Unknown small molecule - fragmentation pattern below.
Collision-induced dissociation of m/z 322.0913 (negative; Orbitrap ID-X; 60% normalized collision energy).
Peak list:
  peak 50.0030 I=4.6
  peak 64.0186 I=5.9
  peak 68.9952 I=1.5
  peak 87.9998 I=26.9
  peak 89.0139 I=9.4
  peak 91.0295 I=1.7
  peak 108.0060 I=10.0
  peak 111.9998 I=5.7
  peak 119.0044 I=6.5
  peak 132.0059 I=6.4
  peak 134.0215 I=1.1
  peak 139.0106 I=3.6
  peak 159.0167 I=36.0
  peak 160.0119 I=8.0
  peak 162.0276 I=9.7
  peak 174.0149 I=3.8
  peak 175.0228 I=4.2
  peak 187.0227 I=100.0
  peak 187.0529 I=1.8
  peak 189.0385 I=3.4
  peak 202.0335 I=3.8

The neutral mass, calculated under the [M-H]- assumption, is 322.0913 + 1.0073 = 323.0986 Da.
At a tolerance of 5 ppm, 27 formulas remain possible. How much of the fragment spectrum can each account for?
C17H11F2N5 +1.0 ppm, 75%
C11H13N7O5 +2.4 ppm, 81%
C14H12F3N5O -2.5 ppm, 97%
C9H18N5O6P -2.8 ppm, 82%
C10H18ClN5O5 -3.3 ppm, 78%
No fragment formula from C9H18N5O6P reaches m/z 68.9952, yet C14H12F3N5O explains it as CF3-.
We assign C14H12F3N5O, which fits the MS/MS peaks best (-2.5 ppm; RDBE = 10).
Diagnostic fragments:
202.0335 C6H3F3N5-, loss of C8H8O
189.0385 C6H4F3N4-, loss of C8H7NO
187.0227 C6H2F3N4-, loss of C8H9NO
Q: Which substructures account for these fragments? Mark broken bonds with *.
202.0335 *Nc1ccc2nnc(C(F)(F)F)n2n1
189.0385 *c1ccc2nnc(C(F)(F)F)n2n1
187.0227 *c1ccc2nnc(C(F)(F)F)n2n1
The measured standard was 1-phenyl-2-{[3-(trifluoromethyl)-[1,2,4]triazolo[4,3-b]pyridazin-6-yl]amino}ethan-1-ol (C14H12F3N5O), SMILES c1(C(O)CNc2ccc3nnc(C(F)(F)F)n3n2)ccccc1.
